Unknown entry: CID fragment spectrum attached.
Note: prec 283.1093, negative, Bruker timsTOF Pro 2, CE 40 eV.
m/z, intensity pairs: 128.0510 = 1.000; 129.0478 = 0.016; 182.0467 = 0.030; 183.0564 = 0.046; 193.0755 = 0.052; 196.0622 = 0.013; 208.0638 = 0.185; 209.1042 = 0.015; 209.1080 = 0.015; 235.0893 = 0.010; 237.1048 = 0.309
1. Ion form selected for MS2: [M-H]-
2. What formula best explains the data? C16H16N2O3
3. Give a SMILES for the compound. c1cncc2c(C(=O)N3CCCCC3C(=O)O)cccc12
4. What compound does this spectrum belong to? 1-(isoquinoline-8-carbonyl)piperidine-2-carboxylic acid
